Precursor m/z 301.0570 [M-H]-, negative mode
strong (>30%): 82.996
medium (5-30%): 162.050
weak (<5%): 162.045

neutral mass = 302.0638
formula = C14H11FN4OS
fragments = 82.996 C4H3S-
smiles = O=C(NCc1nc(-c2ccc(F)cc2)n[nH]1)c1cccs1
instrument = Bruker timsTOF Pro 2
collision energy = 60 eV
ccs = 171.6
